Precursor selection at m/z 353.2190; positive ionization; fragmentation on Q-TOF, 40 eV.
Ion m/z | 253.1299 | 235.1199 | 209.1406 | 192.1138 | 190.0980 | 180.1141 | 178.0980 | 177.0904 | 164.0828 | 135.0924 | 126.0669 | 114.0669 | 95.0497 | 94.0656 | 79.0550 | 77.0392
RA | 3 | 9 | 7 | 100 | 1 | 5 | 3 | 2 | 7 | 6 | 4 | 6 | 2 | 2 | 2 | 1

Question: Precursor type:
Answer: [M+H]+
Question: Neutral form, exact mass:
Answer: 352.2111
Question: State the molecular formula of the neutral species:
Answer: C17H28N4O4
Question: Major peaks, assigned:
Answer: 253.1299 C11H17N4O3+; 235.1199 C11H15N4O2+; 209.1406 C10H17N4O+; 192.1138 C10H14N3O+; 180.1141 C9H14N3O+; 164.0828 C8H10N3O+; 126.0669 C5H8N3O+; 114.0669 C4H8N3O+
Question: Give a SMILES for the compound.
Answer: C1(CNC(=O)CC2(OC)CCC2)CC(c2nn(C)c(=O)n2C)CC1O
